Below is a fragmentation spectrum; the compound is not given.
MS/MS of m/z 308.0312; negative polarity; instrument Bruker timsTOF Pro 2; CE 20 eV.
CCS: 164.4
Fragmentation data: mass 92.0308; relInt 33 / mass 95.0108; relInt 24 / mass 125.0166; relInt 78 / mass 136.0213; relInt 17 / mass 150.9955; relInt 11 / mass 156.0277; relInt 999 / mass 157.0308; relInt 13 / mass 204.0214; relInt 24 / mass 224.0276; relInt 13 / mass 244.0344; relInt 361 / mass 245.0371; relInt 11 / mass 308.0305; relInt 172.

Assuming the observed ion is [M-H]-, M is 308.0312 + 1.0073 = 309.0385 Da.
Formula: C12H11ClF3NO3, +1.7 ppm, RDBE 6 (one of 70 candidates at 10 ppm).
Peak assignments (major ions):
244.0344 C11H9ClF2NO-, loss of CHFO2
156.0277 C4H5F3NO2-, loss of C8H5ClO
125.0166 C7H6Cl-, loss of C5H4F3NO3
92.0308 C3H4F2N-, loss of C9H6ClFO3
Fragment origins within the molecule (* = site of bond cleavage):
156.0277 *NC(CC(=O)O)C(F)(F)F
125.0166 *Cc1cccc(Cl)c1
The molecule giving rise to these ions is O=C(O)CC(NC(=O)Cc1cccc(Cl)c1)C(F)(F)F (C12H11ClF3NO3).
